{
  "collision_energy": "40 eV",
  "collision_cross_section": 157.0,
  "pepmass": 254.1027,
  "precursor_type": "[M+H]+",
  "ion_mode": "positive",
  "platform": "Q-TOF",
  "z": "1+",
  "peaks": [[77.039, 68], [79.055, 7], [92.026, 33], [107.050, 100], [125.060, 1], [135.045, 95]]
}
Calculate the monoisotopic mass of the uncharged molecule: 253.0950. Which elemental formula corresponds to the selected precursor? C12H16NO5+. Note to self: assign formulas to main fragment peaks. 135.045 C8H7O2+, 107.050 C7H7O+, 92.026 C6H4O+, 79.055 C6H7+, 77.039 C6H5+. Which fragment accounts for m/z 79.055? C6H7+. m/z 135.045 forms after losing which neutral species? C4H9NO3. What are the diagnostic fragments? 135.045 = methylenedioxybenzyl or methoxybenzoyl, 77.039 = phenyl. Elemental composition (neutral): C12H15NO5. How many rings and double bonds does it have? 6. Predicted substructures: carboxylic acid, amide, alcohol, methoxy, benzene ring. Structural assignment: OC(C)(CNC(=O)c1cccc(OC)c1)C(=O)O.
